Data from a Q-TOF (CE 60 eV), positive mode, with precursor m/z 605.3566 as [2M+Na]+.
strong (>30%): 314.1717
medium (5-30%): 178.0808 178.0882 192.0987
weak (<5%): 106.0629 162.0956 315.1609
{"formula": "C17H25NO3", "smiles": "COCCC(=O)N1CCC(Oc2c(C)cccc2C)CC1"}
